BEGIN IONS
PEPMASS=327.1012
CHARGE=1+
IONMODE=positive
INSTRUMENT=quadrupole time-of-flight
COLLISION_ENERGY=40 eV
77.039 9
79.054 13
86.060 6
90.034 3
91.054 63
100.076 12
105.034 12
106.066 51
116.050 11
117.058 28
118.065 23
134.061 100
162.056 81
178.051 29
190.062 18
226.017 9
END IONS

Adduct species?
[M+H]+
Deduce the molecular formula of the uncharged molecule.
C14H18N2O5S
Tentative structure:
CC1COCCN1S(=O)(=O)c1ccc(N2CCOC2=O)cc1
